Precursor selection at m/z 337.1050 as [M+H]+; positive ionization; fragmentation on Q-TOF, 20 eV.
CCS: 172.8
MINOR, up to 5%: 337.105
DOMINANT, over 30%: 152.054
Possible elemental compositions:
C13H13FN6O4 (-1.5 ppm), C16H17F5S (+1.8 ppm), C16H20N2O2S2 (+3.3 ppm); 93 CHNOPSFCl formulas within 10 ppm
Molecular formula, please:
C16H20N2O2S2
Q: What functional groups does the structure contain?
sulfonamide, benzene ring, thiazole
Which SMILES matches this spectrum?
Cc1ccc(C)c(S(=O)(=O)NC2(c3nccs3)CCCC2)c1
